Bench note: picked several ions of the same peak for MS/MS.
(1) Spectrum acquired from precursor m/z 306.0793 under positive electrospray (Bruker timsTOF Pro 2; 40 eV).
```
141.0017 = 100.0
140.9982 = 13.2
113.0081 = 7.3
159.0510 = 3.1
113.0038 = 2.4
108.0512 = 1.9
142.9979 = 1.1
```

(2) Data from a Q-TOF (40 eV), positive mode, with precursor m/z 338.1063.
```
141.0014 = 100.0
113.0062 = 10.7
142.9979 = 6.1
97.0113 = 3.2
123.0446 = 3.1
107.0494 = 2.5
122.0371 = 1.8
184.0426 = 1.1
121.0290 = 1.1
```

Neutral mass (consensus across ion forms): 337.0982 from 306.0793 as [M+H-CH3OH]+; 337.0990 from 338.1063 as [M+H]+
{"formula": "C16H19NO5S", "fragments": "from the [M+H-CH3OH]+ precursor, 141.0017 C6H5O2S+", "name": "5-({3-[5-(methoxymethyl)furan-2-yl]morpholin-4-yl}methyl)thiophene-2-carboxylic acid", "smiles": "COCc1ccc(C2COCCN2Cc2ccc(C(=O)O)s2)o1"}
